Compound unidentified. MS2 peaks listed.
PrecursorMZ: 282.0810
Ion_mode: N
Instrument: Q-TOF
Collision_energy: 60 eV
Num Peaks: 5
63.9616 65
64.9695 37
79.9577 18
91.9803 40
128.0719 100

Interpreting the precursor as [M-H]- gives M = 282.0810 + 1.0073, i.e. 283.0883 Da.
Of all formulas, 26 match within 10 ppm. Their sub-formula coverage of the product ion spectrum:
C12H15FN3O2P -1.1 ppm, 54%
C13H17NO4S +1.6 ppm, 100%
C10H18FNO5S -2.5 ppm, 100%
C8H18ClN5O2S +4.6 ppm, 93%
C7H18N5O3PS +5.2 ppm, 100%
Candidate C13H17NO4S preferred (+1.6 ppm, RDBE 6); candidates such as C10H18FNO5S achieve the same coverage only with more heteroatom kinds.
With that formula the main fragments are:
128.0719 C6H10NO2-, loss of C7H6O2S
91.9803 CH2NO2S-, loss of C12H14O2
79.9577 O3S-, loss of C13H16NO
64.9695 HO2S-, loss of C13H15NO2
63.9616 O2S-, loss of C13H16NO2
Suggested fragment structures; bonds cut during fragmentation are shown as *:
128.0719 *N1CCCC(C(=O)O)C1
So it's O=C(O)C1CCCN(S(=O)(=O)Cc2ccccc2)C1, which fits C13H17NO4S.
Similar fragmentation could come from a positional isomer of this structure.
